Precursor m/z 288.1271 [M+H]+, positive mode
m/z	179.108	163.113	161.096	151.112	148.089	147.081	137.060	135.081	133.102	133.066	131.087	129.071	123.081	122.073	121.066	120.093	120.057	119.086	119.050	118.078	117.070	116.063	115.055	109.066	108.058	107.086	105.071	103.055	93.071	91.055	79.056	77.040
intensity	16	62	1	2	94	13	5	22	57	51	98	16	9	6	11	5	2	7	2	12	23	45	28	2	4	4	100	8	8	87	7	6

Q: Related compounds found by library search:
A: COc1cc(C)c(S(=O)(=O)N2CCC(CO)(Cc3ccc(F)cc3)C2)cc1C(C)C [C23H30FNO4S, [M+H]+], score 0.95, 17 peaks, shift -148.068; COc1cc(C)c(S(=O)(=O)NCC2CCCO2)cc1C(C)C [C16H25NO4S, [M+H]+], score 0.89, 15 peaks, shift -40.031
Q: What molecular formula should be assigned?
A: C13H21NO4S
Q: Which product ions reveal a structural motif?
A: 91.055 = benzyl/tropylium
Q: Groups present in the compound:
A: alcohol; methoxy; sulfonamide; benzene ring
Q: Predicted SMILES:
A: OCCNS(=O)(=O)c1cc(C(C)C)c(OC)cc1C
Q: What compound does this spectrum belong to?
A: N-(2-hydroxyethyl)-4-methoxy-2-methyl-5-(propan-2-yl)benzene-1-sulfonamide
Q: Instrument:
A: Bruker timsTOF Pro 2
Q: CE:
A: 40 eV
Q: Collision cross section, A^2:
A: 176.8
